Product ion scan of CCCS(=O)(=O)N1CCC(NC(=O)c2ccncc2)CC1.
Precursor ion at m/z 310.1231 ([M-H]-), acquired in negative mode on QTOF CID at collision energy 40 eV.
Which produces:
m/z          INTENSITY %  assignment
63.9635      15           O2S-
78.0355      100          C5H4N-
107.0174     18           C3H7O2S-
120.0464     29           C7H6NO-
122.0284     20           C3H8NO2S-
175.0545     10           C6H11N2O2S-
175.0881     23           C10H11N2O-
204.1141     98           C11H14N3O-
CCS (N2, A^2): 175.1
